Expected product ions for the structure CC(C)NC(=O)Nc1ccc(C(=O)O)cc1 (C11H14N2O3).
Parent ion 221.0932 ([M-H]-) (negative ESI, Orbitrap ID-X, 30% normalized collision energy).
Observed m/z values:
+++ (> 30 %): m/z 92.0503, 177.1030
++ (5–30 %): m/z 136.0401
+ (≤ 5 %): m/z 221.0927
